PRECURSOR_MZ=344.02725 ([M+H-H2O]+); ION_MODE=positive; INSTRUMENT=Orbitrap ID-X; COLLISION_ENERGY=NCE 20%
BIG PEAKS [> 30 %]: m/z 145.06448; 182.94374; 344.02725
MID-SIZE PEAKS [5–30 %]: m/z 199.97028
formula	C17H16BrNO3
fragments	199.97028 C7H7BrNO+; 182.94374 C7H4BrO+; 145.06448 C10H9O+
groups	amide; alcohol; benzene ring; aryl bromide
smiles	C1COc2ccccc2C1(O)CNC(=O)c1cccc(Br)c1
